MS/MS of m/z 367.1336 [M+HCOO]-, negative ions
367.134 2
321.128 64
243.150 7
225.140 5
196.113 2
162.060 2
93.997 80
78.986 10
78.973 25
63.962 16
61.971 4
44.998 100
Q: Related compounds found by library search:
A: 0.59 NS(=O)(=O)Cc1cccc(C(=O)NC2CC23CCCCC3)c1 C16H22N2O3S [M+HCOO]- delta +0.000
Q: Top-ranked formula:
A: C16H22N2O3S
Q: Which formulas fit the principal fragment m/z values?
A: 321.128 C16H21N2O3S-, 93.997 CH4NO2S-, 78.973 HNO2S-
Q: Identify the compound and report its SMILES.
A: S(C)(=O)(=O)N1CCC(C(=O)NC2(c3ccccc3)CC2)CC1
Q: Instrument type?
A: Orbitrap ID-X, MSn scans merged into one pseudo-MS2
Q: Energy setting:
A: stepped or merged NCE 15/20/40/60
